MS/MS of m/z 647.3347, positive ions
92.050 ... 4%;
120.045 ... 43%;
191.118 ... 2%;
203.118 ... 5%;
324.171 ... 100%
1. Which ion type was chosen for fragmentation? [2M+H]+
2. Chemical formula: C19H21N3O2
3. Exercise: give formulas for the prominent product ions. 324.171 C19H22N3O2+; 203.118 C12H15N2O+; 120.045 C7H6NO+; 92.050 C6H6N+
4. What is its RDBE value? 11
5. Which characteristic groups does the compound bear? amide; lactam; benzene ring; pyridine
6. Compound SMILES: CCN(C(=O)c1ccc(C)nc1)C1CCN(c2ccccc2)C1=O
7. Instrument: Bruker timsTOF Pro 2
8. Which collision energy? stepped 20/40/60 eV
9. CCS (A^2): 242.0
